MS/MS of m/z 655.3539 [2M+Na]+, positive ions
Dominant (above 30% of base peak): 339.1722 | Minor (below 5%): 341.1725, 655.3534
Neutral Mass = 316.1821
Formula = C15H28N2O3S
Instrument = Bruker timsTOF Pro 2
Collision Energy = 20 eV
Ccs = 261.4
